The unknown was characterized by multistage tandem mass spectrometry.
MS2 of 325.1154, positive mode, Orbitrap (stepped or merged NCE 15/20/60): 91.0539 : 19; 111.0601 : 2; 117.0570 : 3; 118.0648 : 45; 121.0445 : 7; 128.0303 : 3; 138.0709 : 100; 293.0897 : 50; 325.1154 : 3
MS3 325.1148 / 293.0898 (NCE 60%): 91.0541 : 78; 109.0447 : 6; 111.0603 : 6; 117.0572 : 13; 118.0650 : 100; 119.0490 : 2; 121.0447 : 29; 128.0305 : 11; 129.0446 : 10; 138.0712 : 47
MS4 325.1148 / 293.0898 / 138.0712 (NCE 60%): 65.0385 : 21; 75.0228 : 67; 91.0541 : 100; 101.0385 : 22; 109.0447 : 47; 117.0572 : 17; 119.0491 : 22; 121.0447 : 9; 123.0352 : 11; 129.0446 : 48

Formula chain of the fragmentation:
C16H16F3N2O2+, minus CH4O gives C15H12F3N2O+, minus C7H3F2NO gives C8H9FN+
Ion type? [M+H]+
Composition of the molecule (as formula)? C16H15F3N2O2
Structure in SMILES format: Fc1cccc(C(CNC(=O)Nc2c(F)cccc2F)OC)c1
